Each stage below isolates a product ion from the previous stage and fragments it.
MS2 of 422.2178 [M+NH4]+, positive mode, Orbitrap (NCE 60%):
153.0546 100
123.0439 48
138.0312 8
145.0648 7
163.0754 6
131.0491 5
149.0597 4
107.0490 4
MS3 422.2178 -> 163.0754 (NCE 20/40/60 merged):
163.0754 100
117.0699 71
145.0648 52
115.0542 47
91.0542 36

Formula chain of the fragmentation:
C22H32NO7+ -(C12H21NO5)-> C10H11O2+
What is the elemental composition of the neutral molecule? C22H28O7
Structure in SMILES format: COc1cc(CCC(CCCCc2ccc(O)c(O)c2)OC(C)=O)cc(O)c1O
